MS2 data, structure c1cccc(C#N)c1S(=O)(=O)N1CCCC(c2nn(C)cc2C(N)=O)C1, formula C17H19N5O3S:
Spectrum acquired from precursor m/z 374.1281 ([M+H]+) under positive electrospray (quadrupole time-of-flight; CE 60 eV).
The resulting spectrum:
strong (>30%): 95.0610 [C5H7N2+] 108.0691 [C6H8N2+] 123.0565 [C6H7N2O+] 131.0613 [C8H7N2+] 133.0768 [C8H9N2+] 134.0742 145.0769 [C9H9N2+] 148.0880 [C8H10N3+] 161.0717 [C9H9N2O+] 162.1033 [C9H12N3+] 172.0877 [C10H10N3+] 176.0831 [C9H10N3O+] 190.0987 [C10H12N3O+]
medium (5-30%): 102.0347 [C7H4N+] 106.0659 [C7H8N+] 121.0770 [C7H9N2+] 135.0922 [C8H11N2+] 147.0926 [C9H11N2+] 162.0732 174.1036 [C10H12N3+]
CCS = 180.4
